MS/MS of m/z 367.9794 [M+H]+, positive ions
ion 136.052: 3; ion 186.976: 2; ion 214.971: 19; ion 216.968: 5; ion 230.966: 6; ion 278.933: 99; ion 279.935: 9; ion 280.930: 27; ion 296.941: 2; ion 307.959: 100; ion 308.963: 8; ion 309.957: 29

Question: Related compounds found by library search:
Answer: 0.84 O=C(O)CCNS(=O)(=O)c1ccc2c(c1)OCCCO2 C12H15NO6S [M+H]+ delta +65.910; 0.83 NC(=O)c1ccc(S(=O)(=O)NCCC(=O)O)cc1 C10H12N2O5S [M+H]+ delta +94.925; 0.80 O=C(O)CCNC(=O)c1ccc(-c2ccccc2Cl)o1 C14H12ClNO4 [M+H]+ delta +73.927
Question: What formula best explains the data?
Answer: C11H14BrNO6S
Question: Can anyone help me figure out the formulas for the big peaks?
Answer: 307.959 C9H11BrNO4S+; 278.933 C8H8BrO4S+; 214.971 C8H8BrO2+
Question: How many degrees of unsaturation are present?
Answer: 5
Question: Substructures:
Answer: carboxylic acid; methoxy; sulfonamide; benzene ring; aryl bromide
Question: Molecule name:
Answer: 3-(4-bromo-2,5-dimethoxybenzenesulfonamido)propanoic acid
Question: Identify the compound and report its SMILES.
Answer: COc1cc(S(=O)(=O)NCCC(=O)O)c(OC)cc1Br
Question: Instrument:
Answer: Bruker timsTOF Pro 2
Question: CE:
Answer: 20 eV
Question: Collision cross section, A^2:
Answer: 171.3
